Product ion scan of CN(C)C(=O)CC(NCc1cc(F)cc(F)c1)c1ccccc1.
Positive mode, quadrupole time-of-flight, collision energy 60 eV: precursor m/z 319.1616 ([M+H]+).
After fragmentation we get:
data <- data.frame(mz = c(72.044, 101.020, 107.030, 127.036, 134.097),
  intensity = c(218, 64, 50, 999, 21),
  ion = c("C3H6NO+", NA, "C7H4F+", "C7H5F2+", "C9H12N+"))
